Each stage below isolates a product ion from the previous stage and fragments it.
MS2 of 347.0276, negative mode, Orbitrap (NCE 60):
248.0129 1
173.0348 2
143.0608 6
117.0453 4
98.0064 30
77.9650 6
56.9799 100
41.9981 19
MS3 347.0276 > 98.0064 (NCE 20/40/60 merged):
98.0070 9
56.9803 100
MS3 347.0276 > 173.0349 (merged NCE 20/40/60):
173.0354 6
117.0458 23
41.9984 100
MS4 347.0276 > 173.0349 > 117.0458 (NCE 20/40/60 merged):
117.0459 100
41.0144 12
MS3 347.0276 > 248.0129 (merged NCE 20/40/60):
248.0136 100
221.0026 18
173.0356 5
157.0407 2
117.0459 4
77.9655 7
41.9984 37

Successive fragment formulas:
C14H11N4O3S2- -(C10H7N3O3S)-> C4H4NS-
C14H11N4O3S2- -(C4H5NS)-> C10H6N3O3S-
What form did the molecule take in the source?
[M-H]-
Elemental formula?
C14H12N4O3S2
Tentative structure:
Cc1ncc(C(=O)NS(=O)(=O)c2cnn(-c3ccccc3)c2)s1
